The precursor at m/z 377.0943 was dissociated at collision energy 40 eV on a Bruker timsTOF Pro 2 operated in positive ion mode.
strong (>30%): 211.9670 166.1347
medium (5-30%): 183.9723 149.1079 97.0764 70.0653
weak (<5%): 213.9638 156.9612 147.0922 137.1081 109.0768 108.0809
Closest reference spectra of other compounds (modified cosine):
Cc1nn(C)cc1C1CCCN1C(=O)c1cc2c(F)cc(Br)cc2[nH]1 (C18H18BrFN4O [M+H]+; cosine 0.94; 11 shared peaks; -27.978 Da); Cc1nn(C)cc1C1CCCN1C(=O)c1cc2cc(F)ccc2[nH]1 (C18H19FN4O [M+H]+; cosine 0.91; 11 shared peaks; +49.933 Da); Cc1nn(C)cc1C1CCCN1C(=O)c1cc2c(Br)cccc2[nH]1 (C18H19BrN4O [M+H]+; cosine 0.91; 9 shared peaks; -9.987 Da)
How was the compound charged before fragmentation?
[M+H]+
What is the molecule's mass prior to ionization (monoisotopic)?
376.0858
Which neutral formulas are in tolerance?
C14H26Cl2O5S (-2.1 ppm), C18H18Cl2N4O (+3.3 ppm), C18H17FN2O4S (-6.1 ppm), C16H16N4O5S (+7.7 ppm); 164 CHNOPSFCl formulas within 10 ppm
Write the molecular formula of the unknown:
C18H18Cl2N4O
Can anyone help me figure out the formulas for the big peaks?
211.9670 C9H4Cl2NO+, 183.9723 C8H4Cl2N+, 166.1347 C9H16N3+, 149.1079 C9H13N2+, 97.0764 C5H9N2+, 70.0653 C4H8N+
Calculate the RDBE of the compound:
11
Substance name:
3,5-dichloro-2-[2-(1,3-dimethyl-1H-pyrazol-4-yl)pyrrolidine-1-carbonyl]-1H-indole
Structural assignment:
Cc1nn(C)cc1C1CCCN1C(=O)c1[nH]c2ccc(Cl)cc2c1Cl
